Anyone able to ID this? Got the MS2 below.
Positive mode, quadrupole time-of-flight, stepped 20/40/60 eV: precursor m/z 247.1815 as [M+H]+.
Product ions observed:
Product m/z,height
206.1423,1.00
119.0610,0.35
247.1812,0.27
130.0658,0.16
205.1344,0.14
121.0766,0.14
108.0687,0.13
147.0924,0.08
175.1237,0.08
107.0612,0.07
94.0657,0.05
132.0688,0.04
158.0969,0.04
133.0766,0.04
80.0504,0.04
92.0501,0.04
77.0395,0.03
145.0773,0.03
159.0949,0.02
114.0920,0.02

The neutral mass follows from [M+H]+ as 247.1815 - 1.0073 = 246.1742 Da.
Filtering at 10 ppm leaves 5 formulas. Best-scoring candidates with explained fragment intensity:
C12H23FN2O2 -0.5 ppm, 1%
C13H27O2P -2.6 ppm, 0%
C15H22N2O +4.1 ppm, 95%
C12H26N2OS -9.6 ppm, 1%
Fragment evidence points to C15H22N2O; deviation +4.1 ppm, 6 rings plus double bonds.
Which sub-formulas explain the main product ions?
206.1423 C12H18N2O+, loss of C3H5
205.1344 C12H17N2O+, loss of C3H6
147.0924 C9H11N2+, loss of C6H12O
130.0658 C9H8N+, loss of C6H15NO
121.0766 C7H9N2+, loss of C8H14O
119.0610 C7H7N2+, loss of C8H16O
108.0687 C6H8N2+, loss of C9H15O
Substructure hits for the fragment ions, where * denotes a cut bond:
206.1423 *Nc1ccccc1N1CCC(CO)CC1
205.1344 *Nc1ccccc1N1CCC(CO)CC1
147.0924 *N(*)c1ccccc1NCC=C
130.0658 *c1ccccc1NCC=C
What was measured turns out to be C=CCNc1ccccc1N1CCC(CO)CC1, i.e. C15H22N2O.
